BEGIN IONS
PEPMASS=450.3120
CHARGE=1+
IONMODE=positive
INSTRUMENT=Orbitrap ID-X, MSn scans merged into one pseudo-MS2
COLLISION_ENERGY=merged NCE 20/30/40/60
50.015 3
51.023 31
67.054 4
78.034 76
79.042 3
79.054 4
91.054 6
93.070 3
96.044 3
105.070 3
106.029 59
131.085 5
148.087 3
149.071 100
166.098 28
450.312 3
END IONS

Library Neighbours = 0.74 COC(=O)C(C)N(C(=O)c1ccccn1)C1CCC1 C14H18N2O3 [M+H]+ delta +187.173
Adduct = [M+H]+
Candidate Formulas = C20H41ClFN7O (+0.5 ppm), C28H39N3O2 (+1.1 ppm), C25H43ClF3N (+2.5 ppm), C26H44NO3P (-2.6 ppm), C20H44ClN7S (-4.5 ppm); 20 CHNOPSFCl formulas within 5 ppm
Formula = C28H39N3O2
Fragments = 149.071 C8H9N2O+; 106.029 C6H4NO+; 78.034 C5H4N+
Smiles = CCC=CCC=CCC=CCC=CCC=CCCCC(=O)NCCNC(=O)c1cccnc1
Name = Nicodicosapent
